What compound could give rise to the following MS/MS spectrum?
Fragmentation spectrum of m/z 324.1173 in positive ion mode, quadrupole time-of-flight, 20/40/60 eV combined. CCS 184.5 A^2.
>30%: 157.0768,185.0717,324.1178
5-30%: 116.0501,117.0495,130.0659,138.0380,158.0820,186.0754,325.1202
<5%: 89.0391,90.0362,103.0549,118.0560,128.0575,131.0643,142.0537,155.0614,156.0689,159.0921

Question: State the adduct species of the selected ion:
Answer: [M+H]+
Question: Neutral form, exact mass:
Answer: 323.1092
Question: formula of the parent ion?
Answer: C18H18N3OS+
Question: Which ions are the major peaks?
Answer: 185.0717 C11H9N2O+; 157.0768 C10H9N2+; 138.0380 C7H8NS+
Question: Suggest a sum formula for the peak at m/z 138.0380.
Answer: C7H8NS+
Question: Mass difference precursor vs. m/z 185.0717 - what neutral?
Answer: C7H9NS
Question: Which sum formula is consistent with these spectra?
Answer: C18H17N3OS
Question: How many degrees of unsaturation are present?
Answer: 12
Question: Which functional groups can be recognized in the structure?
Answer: amide; thioether; benzene ring; pyrazole
Question: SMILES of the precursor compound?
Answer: CSc1ccc(NC(=O)c2cccc(-n3ccc(C)n3)c2)cc1
